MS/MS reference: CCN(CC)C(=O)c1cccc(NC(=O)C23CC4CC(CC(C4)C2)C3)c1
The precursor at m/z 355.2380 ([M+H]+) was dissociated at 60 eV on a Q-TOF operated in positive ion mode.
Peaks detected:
strong (30-100%) at m/z 135.117 [C10H15+].
medium (5-30%) at m/z 77.039 [C6H5+], 79.055 [C6H7+], 93.070 [C7H9+], 107.086 [C8H11+], 282.150 [C18H20NO2+].
weak (0-5%) at m/z 81.070 [C6H9+], 91.055.
